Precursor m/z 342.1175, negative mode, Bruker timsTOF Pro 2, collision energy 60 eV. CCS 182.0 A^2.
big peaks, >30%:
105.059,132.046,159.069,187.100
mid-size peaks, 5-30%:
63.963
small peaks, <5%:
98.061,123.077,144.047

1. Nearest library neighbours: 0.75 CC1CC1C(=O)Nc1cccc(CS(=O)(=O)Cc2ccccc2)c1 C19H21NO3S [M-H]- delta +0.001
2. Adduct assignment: [M-H]-
3. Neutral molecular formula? C19H21NO3S
4. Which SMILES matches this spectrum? O=C(Nc1cccc(CS(=O)(=O)Cc2ccccc2)c1)C1CCC1
